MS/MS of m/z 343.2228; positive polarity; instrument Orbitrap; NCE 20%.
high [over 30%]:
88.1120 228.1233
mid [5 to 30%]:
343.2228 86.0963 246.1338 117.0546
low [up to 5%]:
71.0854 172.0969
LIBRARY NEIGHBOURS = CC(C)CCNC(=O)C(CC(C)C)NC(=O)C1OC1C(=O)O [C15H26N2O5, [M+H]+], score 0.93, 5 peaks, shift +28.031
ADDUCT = [M+H]+
FORMULA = C17H30N2O5
FRAGMENTS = 228.1233 C11H18NO4+, 117.0546 C5H9O3+, 88.1120 C5H14N+, 86.0963 C5H12N+, 71.0854 C5H11+
DIAGNOSTIC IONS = 86.0963 = leucine/isoleucine immonium
GROUPS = ester, amide, epoxide
SMILES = CCOC(=O)C1OC1C(=O)NC(CC(C)C)C(=O)NCCC(C)C
NAME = Aloxistatin
